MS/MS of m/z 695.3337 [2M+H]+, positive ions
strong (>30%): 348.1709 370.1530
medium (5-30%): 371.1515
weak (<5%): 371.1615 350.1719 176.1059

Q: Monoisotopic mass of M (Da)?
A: 347.1634
Q: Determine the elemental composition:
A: C21H21N3O2
Q: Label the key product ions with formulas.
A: 348.1709 C21H22N3O2+
Q: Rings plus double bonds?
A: 13
Q: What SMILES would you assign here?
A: Cc1ccc(C(=O)NCC2CC(=O)N(C)C2c2ccccc2)cc1C#N
Q: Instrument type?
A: Bruker timsTOF Pro 2
Q: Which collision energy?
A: 20 eV
Q: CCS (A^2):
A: 265.6
